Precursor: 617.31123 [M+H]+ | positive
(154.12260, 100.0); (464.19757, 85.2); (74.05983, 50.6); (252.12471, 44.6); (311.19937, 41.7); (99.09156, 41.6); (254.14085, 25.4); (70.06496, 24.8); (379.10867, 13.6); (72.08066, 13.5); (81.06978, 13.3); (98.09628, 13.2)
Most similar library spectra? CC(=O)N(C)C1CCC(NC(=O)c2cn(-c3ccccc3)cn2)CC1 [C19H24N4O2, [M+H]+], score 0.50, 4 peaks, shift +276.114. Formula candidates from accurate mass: C33H41ClN8O2 (-0.2 ppm), C37H44O8 (+0.5 ppm), C23H47ClF5N6O3P (-2.7 ppm), C36H45N2O5P (-4.3 ppm); 256 CHNOPSFCl formulas within 5 ppm. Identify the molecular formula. C33H41ClN8O2. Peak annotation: 464.19757 C24H27ClN7O+, 252.12471 C14H14N5+, 154.12260 C9H16NO+, 99.09156 C5H11N2+, 74.05983 C3H8NO+. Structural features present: amide; tertiary amine; aniline nitrogen; urea; benzene ring; piperazine; pyrimidine. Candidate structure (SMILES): CCC(=O)NC1CCC(N2C(=O)N(c3ccccc3Cl)Cc3cnc(Nc4ccc(N5CCN(C)CC5)c(C)c4)nc32)CC1. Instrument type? Orbitrap ID-X. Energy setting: NCE 45%.
